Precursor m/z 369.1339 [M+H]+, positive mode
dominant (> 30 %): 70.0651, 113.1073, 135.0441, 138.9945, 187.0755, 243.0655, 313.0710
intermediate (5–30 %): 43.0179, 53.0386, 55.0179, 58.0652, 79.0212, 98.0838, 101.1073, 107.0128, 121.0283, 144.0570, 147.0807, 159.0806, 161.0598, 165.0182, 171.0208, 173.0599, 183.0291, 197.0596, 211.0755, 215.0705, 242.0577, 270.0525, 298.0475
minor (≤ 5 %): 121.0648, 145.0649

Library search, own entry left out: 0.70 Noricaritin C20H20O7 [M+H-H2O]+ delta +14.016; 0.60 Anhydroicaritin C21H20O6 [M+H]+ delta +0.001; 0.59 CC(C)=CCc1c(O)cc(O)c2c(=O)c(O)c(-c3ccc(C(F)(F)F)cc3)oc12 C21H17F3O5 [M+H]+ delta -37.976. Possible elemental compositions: C19H20ClF3N2 (-0.2 ppm), C12H14F2N10O2 (-0.8 ppm), C21H20O6 (+1.7 ppm), C11H18F6N4O3 (-4.6 ppm); 51 CHNOPSFCl formulas within 5 ppm. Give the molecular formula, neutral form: C21H20O6. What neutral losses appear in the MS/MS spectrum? C4H8 (butene) to 313.0710. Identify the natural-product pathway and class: Shikimates and Phenylpropanoids > Flavonoids. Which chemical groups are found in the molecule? phenol, methoxy, benzene ring, prenyl. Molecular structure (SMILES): COc1ccc(-c2oc3c(CC=C(C)C)c(O)cc(O)c3c(=O)c2O)cc1. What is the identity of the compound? Icaritin. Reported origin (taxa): Epimedium wushanense, Epimedium diphyllum, Epimedium acuminatum. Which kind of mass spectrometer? Orbitrap ID-X. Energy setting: 60% (normalized).
